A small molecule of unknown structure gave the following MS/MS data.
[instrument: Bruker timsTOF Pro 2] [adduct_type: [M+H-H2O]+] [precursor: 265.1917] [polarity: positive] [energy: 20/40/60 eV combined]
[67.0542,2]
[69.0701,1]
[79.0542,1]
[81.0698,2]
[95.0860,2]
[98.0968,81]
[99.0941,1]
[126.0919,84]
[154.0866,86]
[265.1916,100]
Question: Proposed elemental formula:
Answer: C15H26N2O3
Question: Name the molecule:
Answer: N-[(2-hydroxycyclohexyl)methyl]-2-(2-oxoazepan-1-yl)acetamide
Question: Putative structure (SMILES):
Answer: O=C(CN1CCCCCC1=O)NCC1CCCCC1O
